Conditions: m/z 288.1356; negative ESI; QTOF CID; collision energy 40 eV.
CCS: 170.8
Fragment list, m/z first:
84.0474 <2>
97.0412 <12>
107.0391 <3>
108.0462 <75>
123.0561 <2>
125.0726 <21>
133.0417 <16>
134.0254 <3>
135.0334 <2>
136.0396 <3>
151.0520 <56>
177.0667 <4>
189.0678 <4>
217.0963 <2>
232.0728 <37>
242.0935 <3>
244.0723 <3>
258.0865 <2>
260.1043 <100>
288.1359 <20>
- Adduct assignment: [M-H]-
- If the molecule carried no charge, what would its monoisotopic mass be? 289.1426
- Can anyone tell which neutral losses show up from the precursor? C2H4 (ethylene) to 260.1043
- Provide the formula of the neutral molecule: C15H19N3O3
- What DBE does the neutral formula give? 8
- Any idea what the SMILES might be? Cc1ccc(C(=O)NC2CCC(=O)NC23CCC3)c(=O)[nH]1
